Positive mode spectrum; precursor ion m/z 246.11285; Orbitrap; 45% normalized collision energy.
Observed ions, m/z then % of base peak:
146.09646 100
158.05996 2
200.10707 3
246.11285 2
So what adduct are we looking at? [M+H]+
Candidate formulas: C7H15N7OS (-1.2 ppm), C14H15NO3 (+1.6 ppm), C11H16FNO4 (-3.1 ppm); 6 CHNOPSFCl formulas within 5 ppm
Which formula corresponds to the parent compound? C14H15NO3
Annotate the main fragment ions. 200.10707 C13H14NO+; 146.09646 C10H12N+
Which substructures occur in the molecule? carboxylic acid, lactam, benzene ring
Structure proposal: O=C(O)C1CC(=O)N(c2ccc3c(c2)CCC3)C1
